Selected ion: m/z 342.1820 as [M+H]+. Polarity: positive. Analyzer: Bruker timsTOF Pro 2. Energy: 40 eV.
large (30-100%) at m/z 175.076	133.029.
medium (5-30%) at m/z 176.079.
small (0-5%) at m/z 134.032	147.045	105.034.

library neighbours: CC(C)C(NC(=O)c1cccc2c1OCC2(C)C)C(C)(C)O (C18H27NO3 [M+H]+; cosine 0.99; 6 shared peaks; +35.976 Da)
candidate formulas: C10H25FN7O3P (+2.0 ppm), C19H23N3O3 (+2.3 ppm), C14H24ClN7O (+4.8 ppm), C24H23NO (-9.5 ppm); 41 CHNOPSFCl formulas within 10 ppm
formula: C19H23N3O3
groups: amide, benzene ring, pyrrolidine
smiles: O=C(c1cccc2c1OC(C)C2C)N1CCCC1c1noc(CC)n1
